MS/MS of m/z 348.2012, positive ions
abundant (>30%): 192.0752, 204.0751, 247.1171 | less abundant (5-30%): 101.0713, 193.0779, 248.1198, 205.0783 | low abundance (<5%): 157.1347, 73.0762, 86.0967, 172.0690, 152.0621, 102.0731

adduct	[M+H]+
formula	C15H24F3N5O
name	N-tert-butyl-2-({[6-(trifluoromethyl)-5H,6H,7H,8H-[1,2,4]triazolo[4,3-a]pyridin-3-yl]methyl}amino)propanamide
smiles	CC(NCc1nnc2n1CC(C(F)(F)F)CC2)C(=O)NC(C)(C)C
instrument	Bruker timsTOF Pro 2
collision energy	40 eV
ccs	182.7
